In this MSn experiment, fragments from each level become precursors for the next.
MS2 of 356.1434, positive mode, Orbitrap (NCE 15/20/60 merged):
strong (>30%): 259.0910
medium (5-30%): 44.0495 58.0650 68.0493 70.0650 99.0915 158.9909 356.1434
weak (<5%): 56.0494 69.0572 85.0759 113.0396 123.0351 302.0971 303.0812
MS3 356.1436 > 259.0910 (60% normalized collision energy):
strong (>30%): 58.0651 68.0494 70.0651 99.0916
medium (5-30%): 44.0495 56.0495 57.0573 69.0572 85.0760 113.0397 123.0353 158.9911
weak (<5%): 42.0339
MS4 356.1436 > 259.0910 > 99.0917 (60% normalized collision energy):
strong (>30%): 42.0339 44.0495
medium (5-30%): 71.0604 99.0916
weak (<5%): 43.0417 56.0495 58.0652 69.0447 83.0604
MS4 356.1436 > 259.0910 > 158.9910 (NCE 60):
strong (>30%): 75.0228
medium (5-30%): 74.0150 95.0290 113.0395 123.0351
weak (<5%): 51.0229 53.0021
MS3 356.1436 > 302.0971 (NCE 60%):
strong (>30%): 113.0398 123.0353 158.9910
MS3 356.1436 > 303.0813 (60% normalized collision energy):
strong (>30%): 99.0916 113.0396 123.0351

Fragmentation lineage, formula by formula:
C16H23FN3O3S+ -(C5H7NO)-> C11H16FN2O2S+ -(C6H5FO2S)-> C5H11N2+
C16H23FN3O3S+ -(C5H7NO)-> C11H16FN2O2S+ -(C5H12N2)-> C6H4FO2S+
C16H23FN3O3S+ -(C4H6)-> C12H17FN3O3S+
C16H23FN3O3S+ -(CH8FN)-> C15H15N2O3S+
How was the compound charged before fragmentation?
[M+H]+
Which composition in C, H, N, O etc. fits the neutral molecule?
C16H22FN3O3S
Connectivity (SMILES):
O=C(NC1CCC1)N1CCCN(S(=O)(=O)c2ccc(F)cc2)CC1
Molecule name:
N-cyclobutyl-4-(4-fluorobenzenesulfonyl)-1,4-diazepane-1-carboxamide
